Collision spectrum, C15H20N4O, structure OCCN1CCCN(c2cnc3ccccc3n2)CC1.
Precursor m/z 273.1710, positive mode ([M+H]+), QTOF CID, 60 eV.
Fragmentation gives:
#1 74.060 : 3% C3H8NO+
#2 75.023 : 6%
#3 77.039 : 6% C6H5+
#4 102.034 : 65%
#5 102.092 : 2% C5H12NO+
#6 104.050 : 7%
#7 118.053 : 6%
#8 129.045 : 100% C8H5N2+
#9 131.061 : 28% C8H7N2+
#10 143.061 : 2% C9H7N2+
#11 145.064 : 2%
#12 145.076 : 6%
#13 158.072 : 25% C9H8N3+
#14 170.072 : 2% C10H8N3+
#15 172.086 : 2% C10H10N3+
CCS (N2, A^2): 161.0
